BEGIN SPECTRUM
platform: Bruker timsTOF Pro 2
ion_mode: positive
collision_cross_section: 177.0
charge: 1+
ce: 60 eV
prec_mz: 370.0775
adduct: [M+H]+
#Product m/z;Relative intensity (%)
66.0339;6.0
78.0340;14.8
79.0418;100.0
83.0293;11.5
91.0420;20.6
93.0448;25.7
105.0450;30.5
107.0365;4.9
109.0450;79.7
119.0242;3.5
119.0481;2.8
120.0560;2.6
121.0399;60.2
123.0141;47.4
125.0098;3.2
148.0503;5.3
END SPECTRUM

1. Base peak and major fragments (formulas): 148.0503 C7H6N3O+; 109.0450 C7H6F+; 78.0340 C5H4N+
2. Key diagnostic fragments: 109.0450 = fluorobenzyl
3. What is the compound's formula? C17H12FN5O2S
4. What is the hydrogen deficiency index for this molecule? 14
5. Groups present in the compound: thioether, benzene ring, pyridine, aryl fluoride
6. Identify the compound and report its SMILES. Fc1ccc(Cc2noc(CSc3nnc(-c4ccncc4)o3)n2)cc1
